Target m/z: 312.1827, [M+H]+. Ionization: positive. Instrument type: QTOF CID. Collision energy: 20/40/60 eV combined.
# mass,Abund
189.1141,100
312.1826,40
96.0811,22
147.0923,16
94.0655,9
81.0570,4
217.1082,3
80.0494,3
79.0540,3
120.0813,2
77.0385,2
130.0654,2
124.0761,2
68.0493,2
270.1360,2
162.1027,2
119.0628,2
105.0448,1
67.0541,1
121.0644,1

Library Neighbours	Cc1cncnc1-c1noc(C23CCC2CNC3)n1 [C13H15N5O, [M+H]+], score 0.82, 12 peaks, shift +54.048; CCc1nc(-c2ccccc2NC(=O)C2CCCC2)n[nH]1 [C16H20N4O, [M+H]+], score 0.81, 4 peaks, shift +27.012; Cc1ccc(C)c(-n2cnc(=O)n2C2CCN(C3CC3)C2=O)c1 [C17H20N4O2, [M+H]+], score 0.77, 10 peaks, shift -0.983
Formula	C17H21N5O
Smiles	C1NCC2(c3nc(-c4ccc(N5CCCC5)cn4)no3)CCC12
